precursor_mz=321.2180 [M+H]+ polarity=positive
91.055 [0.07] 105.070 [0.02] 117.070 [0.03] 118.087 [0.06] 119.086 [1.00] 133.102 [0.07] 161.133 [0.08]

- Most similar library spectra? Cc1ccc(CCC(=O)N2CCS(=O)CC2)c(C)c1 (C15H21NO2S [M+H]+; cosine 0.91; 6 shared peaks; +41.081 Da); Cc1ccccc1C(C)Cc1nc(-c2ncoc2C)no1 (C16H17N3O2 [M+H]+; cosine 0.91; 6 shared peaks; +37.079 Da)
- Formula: C18H28N2O3
- Assign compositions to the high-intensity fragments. 161.133 C12H17+; 119.086 C9H11+; 91.055 C7H7+
- Are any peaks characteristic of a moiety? 91.055 = benzyl/tropylium
- How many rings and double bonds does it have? 6
- Structure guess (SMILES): CCc1ccc(C(NC(=O)N2CCOC(CO)C2)C(C)C)cc1
- Instrument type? Bruker timsTOF Pro 2
- Energy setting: 40 eV
- Collision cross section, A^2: 180.7
